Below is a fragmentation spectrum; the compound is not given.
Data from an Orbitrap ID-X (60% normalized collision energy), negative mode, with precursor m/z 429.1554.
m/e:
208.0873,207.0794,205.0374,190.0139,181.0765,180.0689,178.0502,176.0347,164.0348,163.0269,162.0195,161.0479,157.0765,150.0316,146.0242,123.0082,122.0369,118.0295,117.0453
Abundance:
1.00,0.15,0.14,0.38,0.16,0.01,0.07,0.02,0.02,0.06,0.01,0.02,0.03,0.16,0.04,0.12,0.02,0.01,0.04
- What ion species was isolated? [M-H]-
- Molecule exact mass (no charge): 430.1641
- Parent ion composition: C24H21N4O4-
- Annotated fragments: 208.0873 C13H10N3-, 178.0502 C9H8NO3-, 146.0242 C8H4NO2-, 117.0453 C7H5N2-
- Identify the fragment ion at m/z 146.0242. C8H4NO2-
- Neutral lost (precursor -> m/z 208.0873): C11H11NO4
- Determine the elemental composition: C24H22N4O4
- double_bond_equivalents: 16
- Functional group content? amide; methoxy; benzene ring; imidazole
- In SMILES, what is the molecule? COc1ccc(C(=O)NCC(=O)Nc2ccc(-n3cnc4ccccc43)cc2)cc1OC
